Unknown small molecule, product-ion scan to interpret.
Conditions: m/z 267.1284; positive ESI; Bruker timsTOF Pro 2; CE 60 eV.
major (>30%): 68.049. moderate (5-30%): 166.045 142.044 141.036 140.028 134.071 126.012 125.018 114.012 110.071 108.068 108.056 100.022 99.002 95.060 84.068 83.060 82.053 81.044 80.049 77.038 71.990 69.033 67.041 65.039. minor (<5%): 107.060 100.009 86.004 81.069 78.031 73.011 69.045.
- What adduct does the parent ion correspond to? [M+H]+
- Fragment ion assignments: 142.044 C5H8N3S+, 140.028 C5H6N3S+, 108.056 C5H6N3+, 69.033 C4H5O+, 68.049 C4H6N+
- Label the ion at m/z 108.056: C5H6N3+
- What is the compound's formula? C12H18N4OS
- Rings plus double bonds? 6
- Proposed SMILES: CNC(=O)C(C)Sc1nnc(C2CC2)n1C1CC1
- Chemical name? 2-[(4,5-dicyclopropyl-4H-1,2,4-triazol-3-yl)sulfanyl]-N-methylpropanamide
